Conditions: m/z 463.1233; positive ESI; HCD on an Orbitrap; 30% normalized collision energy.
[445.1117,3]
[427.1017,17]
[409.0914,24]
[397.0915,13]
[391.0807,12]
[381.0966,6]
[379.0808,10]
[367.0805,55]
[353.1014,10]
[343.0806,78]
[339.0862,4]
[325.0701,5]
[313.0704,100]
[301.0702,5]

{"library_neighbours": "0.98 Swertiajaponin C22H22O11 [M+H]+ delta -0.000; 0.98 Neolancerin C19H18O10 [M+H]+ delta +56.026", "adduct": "[M+H]+", "formula": "C22H22O11", "fragments": "367.0805 C20H15O7+; 343.0806 C18H15O7+; 313.0704 C17H13O6+", "class": "Flavonoids", "np_class": "Shikimates and Phenylpropanoids; Flavonoids; Flavones", "smiles": "COc1cc(-c2cc(=O)c3c(O)c(C4OC(CO)C(O)C(O)C4O)c(O)cc3o2)ccc1O", "name": "Isoscoparin"}
